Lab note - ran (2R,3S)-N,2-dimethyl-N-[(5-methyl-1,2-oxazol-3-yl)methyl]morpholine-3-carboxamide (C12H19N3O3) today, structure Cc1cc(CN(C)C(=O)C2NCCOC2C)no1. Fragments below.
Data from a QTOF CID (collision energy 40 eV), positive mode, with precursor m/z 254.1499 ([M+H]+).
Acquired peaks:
high | 100.076
mid | 82.066	127.087	72.082
low | 84.045	80.050
